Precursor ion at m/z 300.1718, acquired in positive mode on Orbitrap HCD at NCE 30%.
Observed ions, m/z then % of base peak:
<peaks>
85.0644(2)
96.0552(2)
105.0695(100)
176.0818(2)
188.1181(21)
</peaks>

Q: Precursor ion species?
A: [M+H]+
Q: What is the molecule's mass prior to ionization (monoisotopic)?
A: 299.1634
Q: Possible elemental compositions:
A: C14H22FN3O3 (0.0 ppm), C11H27Cl2N5 (+0.6 ppm), C8H23FN7O2P (+3.5 ppm), C17H21N3O2 (+3.8 ppm); 11 CHNOPSFCl formulas within 5 ppm
Q: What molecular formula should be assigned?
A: C17H21N3O2
Q: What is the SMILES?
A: c1(Cn2nccc2NC(=O)C2CCOCC2)cccc(C)c1
